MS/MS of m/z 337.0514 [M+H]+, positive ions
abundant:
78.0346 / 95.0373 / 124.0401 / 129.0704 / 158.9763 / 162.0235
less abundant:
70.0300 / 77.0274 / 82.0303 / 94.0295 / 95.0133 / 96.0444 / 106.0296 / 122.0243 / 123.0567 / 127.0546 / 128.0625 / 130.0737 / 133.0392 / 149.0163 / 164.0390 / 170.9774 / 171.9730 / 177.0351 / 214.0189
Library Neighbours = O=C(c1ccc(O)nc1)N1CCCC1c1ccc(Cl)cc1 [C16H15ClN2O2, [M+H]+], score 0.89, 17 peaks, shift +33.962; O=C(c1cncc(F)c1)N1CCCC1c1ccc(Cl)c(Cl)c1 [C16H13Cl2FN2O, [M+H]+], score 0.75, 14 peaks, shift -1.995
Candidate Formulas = C11H10F6O5 (+2.6 ppm), C16H14Cl2N2O2 (+2.6 ppm), C10H21ClO6S2 (-8.0 ppm); 122 CHNOPSFCl formulas within 10 ppm
Formula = C16H14Cl2N2O2
Fragments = 158.9763 C7H5Cl2+; 129.0704 C10H9+; 78.0346 C5H4N+
Rdbe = 10
Smiles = O=C(c1ccc(O)nc1)N1CCCC1c1ccc(Cl)c(Cl)c1
Instrument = Bruker timsTOF Pro 2
Collision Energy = 60 eV
Ccs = 174.9
